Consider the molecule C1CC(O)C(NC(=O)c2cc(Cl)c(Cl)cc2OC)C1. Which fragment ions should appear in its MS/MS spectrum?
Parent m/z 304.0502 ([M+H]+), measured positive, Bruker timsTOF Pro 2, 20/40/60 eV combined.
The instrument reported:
108.9844;0.05 [C6H2Cl+] | 111.0002;0.07 [C6H4Cl+] | 131.9533;0.06 [C5H2Cl2+] | 144.9614;0.11 [C6H3Cl2+]
159.9485;0.34 [C6H2Cl2O+] | 187.9436;0.08 [C7H2Cl2O2+] | 202.9671;1.00 [C8H5Cl2O2+] | 219.9936;0.07 [C8H8Cl2NO2+]
286.0401;0.13 [C13H14Cl2NO2+] | 304.0508;0.11 [C13H16Cl2NO3+]
